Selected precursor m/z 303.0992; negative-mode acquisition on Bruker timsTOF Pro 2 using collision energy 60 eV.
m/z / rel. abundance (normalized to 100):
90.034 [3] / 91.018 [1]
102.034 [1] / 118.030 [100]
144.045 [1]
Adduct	[M-H]-
Formula	C15H16N2O5
Smiles	CC(Oc1cccc(C#N)c1)C(=O)N1CCOCC1C(=O)O
